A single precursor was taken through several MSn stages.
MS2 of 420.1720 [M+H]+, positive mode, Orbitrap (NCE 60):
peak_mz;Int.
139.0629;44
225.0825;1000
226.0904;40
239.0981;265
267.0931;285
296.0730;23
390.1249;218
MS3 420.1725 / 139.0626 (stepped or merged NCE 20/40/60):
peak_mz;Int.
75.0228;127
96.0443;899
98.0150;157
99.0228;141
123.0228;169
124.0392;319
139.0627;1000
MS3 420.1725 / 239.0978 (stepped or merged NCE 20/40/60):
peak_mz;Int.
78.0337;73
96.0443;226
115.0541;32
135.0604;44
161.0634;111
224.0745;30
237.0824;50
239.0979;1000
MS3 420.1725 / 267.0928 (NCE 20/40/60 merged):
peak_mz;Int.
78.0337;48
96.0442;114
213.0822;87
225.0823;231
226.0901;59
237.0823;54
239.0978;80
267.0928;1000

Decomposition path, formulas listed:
C24H23FN3O3+, minus C17H14FN2O gives C7H9NO2+
C24H23FN3O3+, minus C9H11NO3 gives C15H12FN2+
C24H23FN3O3+, minus C8H11NO2 gives C16H12FN2O+
Formula: C24H22FN3O3
Smiles: COc1ccc(OC)c(NC(=O)CCc2c(-c3ccc(F)cc3)nc3ccccn23)c1
